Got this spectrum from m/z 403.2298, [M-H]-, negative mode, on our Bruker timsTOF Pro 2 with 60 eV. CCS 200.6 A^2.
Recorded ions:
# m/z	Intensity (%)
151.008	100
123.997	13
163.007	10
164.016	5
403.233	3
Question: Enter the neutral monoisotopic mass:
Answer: 404.2358
Question: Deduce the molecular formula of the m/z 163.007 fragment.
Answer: C6H3N4S-
Question: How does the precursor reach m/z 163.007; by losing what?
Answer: C14H28N2O
Question: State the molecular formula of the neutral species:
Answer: C20H32N6OS
Question: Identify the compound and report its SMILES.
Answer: CN(C)C(C)(C)C(=O)NC1CCC(C)(C)CC1CNc1ncnc2scnc12
